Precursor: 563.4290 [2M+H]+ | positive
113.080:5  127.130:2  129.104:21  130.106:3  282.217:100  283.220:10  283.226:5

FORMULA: C15H27N3O2
FRAGMENTS: 282.217 C15H28N3O2+; 129.104 C6H13N2O+
GROUPS: amide; primary amine; piperidine
NAME: 1-(2-amino-3-cyclohexylpropanoyl)piperidine-4-carboxamide
SMILES: NC(=O)C1CCN(C(=O)C(N)CC2CCCCC2)CC1
INSTRUMENT: Bruker timsTOF Pro 2
COLLISION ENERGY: 40 eV
CCS: 243.0
